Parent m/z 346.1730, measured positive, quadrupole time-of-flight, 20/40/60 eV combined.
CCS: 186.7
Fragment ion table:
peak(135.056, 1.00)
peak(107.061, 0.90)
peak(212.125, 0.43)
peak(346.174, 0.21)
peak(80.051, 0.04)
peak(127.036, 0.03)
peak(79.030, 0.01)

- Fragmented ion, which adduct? [M+H]+
- Elemental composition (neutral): C19H21F2N3O
- Which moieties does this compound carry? amide; benzene ring; piperidine; pyrimidine; aryl fluoride
- Assigned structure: O=C(CCc1ccncn1)N1CCC(Cc2ccc(F)c(F)c2)CC1
